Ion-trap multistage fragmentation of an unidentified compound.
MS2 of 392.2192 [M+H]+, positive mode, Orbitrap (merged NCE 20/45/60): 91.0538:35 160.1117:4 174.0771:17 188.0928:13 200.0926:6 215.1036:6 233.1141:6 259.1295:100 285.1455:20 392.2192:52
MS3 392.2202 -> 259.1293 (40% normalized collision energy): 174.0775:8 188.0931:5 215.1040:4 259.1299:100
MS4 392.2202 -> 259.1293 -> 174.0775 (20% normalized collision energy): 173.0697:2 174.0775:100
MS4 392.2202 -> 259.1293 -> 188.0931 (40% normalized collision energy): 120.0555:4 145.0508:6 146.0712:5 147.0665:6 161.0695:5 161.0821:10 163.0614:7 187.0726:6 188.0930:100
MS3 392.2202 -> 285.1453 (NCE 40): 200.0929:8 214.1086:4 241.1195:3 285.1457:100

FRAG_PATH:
C21H26N7O+ -(C9H11N)-> C12H15N6O+ -(C4H7NO)-> C8H8N5+
C21H26N7O+ -(C9H11N)-> C12H15N6O+ -(C3H5NO)-> C9H10N5+
C21H26N7O+ -(C7H9N)-> C14H17N6O+
{"formula": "C21H25N7O", "smiles": "c1ccc(CN2CCN(c3nc(N4CCOCC4)c4nccnc4n3)CC2)cc1"}
